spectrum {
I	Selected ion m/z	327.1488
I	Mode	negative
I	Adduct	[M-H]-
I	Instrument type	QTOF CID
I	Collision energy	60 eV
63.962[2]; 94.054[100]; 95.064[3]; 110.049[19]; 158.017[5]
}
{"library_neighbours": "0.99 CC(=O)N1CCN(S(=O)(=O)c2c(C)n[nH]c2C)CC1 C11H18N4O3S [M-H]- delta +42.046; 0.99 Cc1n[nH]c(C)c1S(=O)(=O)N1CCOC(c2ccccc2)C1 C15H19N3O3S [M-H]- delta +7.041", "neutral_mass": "328.1569", "formula": "C14H24N4O3S", "fragments": "94.054 C5H6N2-", "smiles": "CCN(C)C(=O)C1CCCN(S(=O)(=O)c2c(C)n[nH]c2C)C1"}
